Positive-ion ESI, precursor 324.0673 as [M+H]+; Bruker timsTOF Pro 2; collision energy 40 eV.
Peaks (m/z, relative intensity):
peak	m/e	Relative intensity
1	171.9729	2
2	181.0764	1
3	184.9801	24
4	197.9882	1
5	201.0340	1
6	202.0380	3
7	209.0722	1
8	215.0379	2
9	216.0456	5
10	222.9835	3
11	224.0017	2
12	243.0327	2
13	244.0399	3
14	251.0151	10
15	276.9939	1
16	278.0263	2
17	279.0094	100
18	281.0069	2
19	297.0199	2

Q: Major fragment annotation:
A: 279.0094 C13H9Cl2N2O+, 251.0151 C12H9Cl2N2+, 222.9835 C10H5Cl2N2+
Q: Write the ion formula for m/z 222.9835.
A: C10H5Cl2N2+
Q: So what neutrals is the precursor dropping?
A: C2H7N (dimethylamine or ethylamine) to 279.0094
Q: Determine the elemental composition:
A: C15H15Cl2N3O
Q: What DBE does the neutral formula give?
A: 9
Q: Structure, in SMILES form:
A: CCNC(=O)c1nn(-c2ccc(Cl)cc2Cl)c2c1CCC2
Q: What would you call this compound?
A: 1-(2,4-dichlorophenyl)-N-ethyl-1H,4H,5H,6H-cyclopenta[c]pyrazole-3-carboxamide
